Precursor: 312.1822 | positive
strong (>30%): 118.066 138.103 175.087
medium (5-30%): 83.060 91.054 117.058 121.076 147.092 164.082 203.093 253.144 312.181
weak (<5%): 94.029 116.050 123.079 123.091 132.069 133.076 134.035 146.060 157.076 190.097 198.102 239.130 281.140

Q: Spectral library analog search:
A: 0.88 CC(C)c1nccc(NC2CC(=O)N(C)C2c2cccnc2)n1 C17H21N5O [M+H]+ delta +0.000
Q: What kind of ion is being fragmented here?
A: [M+H]+
Q: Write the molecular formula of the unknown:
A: C17H21N5O
Q: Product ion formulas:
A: 175.087 C10H11N2O+, 138.103 C7H12N3+, 118.066 C8H8N+
Q: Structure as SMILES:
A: CCc1nc(C)cc(NC2CC(=O)N(C)C2c2cccnc2)n1
Q: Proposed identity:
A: (4R,5S)-4-[(2-ethyl-6-methylpyrimidin-4-yl)amino]-1-methyl-5-(pyridin-3-yl)pyrrolidin-2-one
Q: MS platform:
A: Bruker timsTOF Pro 2
Q: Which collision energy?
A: 40 eV
Q: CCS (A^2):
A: 180.1
